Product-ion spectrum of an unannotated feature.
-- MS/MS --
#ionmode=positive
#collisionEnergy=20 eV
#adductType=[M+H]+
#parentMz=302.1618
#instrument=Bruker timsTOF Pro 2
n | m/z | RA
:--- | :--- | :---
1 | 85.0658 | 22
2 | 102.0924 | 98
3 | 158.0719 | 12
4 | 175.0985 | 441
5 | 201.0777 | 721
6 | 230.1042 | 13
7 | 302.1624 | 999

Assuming [M+H]+, what neutral mass results? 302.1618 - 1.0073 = 301.1545 Da.
10 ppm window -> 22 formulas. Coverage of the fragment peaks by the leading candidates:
C12H20FN5O3 -1.6 ppm, 99%
C15H19N5O2 +2.2 ppm, 100%
C13H24N3O3P -3.3 ppm, 99%
Result: C15H19N5O2 (+2.2 ppm, RDBE 9). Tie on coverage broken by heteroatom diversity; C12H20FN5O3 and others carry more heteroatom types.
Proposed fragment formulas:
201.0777 C10H9N4O+, loss of C5H11NO
175.0985 C9H11N4+, loss of C6H9NO2
102.0924 C5H12NO+, loss of C10H8N4O
Spectrum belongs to 3-[(oxolan-3-yl)methyl]-1-{[2-(1H-pyrazol-1-yl)pyridin-4-yl]methyl}urea (C15H19N5O2); structure given as N(Cc1ccnc(-n2cccn2)c1)C(=O)NCC1CCOC1.
